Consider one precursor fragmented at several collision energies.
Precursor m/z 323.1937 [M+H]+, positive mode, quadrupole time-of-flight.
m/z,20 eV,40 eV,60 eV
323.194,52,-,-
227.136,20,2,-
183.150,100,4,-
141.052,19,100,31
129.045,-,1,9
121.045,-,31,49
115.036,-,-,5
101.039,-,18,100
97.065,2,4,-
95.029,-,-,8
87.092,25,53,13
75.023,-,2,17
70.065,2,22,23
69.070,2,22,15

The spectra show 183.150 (C10H19N2O+) as the strongest signal at low energy, with 101.039 (C8H5+) taking its place at high energy.
1. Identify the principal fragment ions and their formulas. 227.136 C12H17F2N2+; 183.150 C10H19N2O+; 141.052 C8H7F2+; 121.045 C8H6F+; 101.039 C8H5+; 87.092 C4H11N2+; 75.023 C6H3+; 70.065 C4H8N+
2. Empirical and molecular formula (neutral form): C18H24F2N2O
3. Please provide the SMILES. CC(NC1CCN(C(=O)C2CCCC2)C1)c1cc(F)cc(F)c1
4. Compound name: 1-cyclopentanecarbonyl-N-[1-(3,5-difluorophenyl)ethyl]pyrrolidin-3-amine
